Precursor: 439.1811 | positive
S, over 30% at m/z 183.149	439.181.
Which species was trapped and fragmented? [M+H]+. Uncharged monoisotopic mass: 438.1737. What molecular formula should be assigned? C20H27FN4O4S. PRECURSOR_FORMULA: C20H28FN4O4S+. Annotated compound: 3-[2-(4-FLUOROBENZENESULFONYL)ETHYL]-N-[3-(3-METHYLPIPERIDIN-1-YL)PROPYL]-1,2,4-OXADIAZOLE-5-CARBOXAMIDE. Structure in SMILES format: CC1CCCN(CCCNC(=O)c2nc(CCS(=O)(=O)c3ccc(F)cc3)no2)C1. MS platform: Orbitrap ID-X. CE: NCE 20%.
